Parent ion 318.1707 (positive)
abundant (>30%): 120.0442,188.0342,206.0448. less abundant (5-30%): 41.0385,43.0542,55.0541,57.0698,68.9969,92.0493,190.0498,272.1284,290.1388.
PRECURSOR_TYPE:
[M+H]+
Formula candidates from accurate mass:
C13H26F3NO2S (-0.7 ppm), C15H24FNO5 (-1.3 ppm), C10H25ClFN5O3 (+1.3 ppm), C18H23NO4 (+2.3 ppm), C8H24FN7O3S (-3.5 ppm); 14 CHNOPSFCl formulas within 5 ppm
Best-fit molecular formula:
C18H23NO4
Characteristic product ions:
57.0698 = butyl cation
How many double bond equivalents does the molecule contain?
8
Give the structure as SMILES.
CCCCCCn1c(=O)c(C(=O)OCC)c(O)c2ccccc21
Instrument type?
Orbitrap ID-X
Energy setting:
NCE 60%
